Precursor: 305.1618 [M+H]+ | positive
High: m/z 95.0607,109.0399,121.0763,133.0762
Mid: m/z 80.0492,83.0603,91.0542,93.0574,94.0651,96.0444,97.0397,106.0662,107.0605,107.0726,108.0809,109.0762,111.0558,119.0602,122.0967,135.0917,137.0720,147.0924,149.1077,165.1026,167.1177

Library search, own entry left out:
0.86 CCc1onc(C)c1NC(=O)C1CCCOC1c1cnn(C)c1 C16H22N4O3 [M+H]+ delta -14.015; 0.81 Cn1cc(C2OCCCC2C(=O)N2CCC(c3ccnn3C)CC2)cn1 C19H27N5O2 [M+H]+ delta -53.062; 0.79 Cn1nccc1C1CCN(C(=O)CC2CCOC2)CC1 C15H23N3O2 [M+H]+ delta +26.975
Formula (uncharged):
C15H20N4O3
Main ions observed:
167.1177 C9H15N2O+, 149.1077 C9H13N2+, 135.0917 C8H11N2+, 133.0762 C8H9N2+, 121.0763 C7H9N2+, 109.0399 C5H5N2O+, 95.0607 C5H7N2+, 93.0574 C6H7N+
Double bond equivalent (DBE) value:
8
Deduced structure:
Cc1noc(C)c1NC(=O)C1CCCOC1c1cnn(C)c1
Which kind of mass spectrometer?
Bruker timsTOF Pro 2
Collision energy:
40 eV
Collision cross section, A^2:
176.2
